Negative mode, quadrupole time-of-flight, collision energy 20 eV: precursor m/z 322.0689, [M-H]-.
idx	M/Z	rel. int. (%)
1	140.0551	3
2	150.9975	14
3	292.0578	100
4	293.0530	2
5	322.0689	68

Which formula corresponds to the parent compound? C14H17N3O2S2. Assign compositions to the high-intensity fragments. 292.0578 C13H14N3OS2-; 150.9975 C6H3N2OS-. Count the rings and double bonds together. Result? 8. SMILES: CC(C)(C)c1ncsc1C(=O)Nc1nc2c(s1)COCC2.
